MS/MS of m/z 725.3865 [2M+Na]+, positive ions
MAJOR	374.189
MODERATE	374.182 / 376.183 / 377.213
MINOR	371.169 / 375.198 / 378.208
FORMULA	C18H29N3O2S
INSTRUMENT	Bruker timsTOF Pro 2
COLLISION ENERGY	20/40/60 eV combined
CCS	285.9
